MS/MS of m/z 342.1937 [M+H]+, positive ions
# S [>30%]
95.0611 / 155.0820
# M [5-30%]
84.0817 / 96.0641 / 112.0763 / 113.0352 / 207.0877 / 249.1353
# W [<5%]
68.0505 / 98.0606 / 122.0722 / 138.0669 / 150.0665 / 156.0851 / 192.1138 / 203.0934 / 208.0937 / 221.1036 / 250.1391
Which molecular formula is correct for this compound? C18H23N5O2
Elemental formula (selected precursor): C18H24N5O2+
Fragmentation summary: 249.1353 C12H17N4O2+; 207.0877 C9H11N4O2+; 155.0820 C7H11N2O2+; 150.0665 C7H8N3O+; 113.0352 C4H5N2O2+; 112.0763 C6H10NO+; 95.0611 C5H7N2+; 84.0817 C5H10N+
Which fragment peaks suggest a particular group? 84.0817 = tetrahydropyridinium (piperidine type)
Any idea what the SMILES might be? C1CCN(c2ccccc2)C(=O)C1N(C)C(=O)NCCc1cn[nH]c1
Chemical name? 1-methyl-1-(2-oxo-1-phenylpiperidin-3-yl)-3-[2-(1H-pyrazol-4-yl)ethyl]urea
Instrument: Bruker timsTOF Pro 2
Energy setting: 40 eV
Collision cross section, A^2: 175.6
